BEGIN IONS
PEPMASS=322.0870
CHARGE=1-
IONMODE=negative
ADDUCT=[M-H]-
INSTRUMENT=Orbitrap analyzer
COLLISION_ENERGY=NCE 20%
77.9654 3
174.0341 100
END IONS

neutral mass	323.0940
formula	C14H17N3O4S
precursor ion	C14H16N3O4S-
fragments	174.0341 C5H8N3O2S-
rdbe	8
smiles	Cc1c(S(=O)(=O)NCC(C(=O)O)c2ccccc2)cnn1C
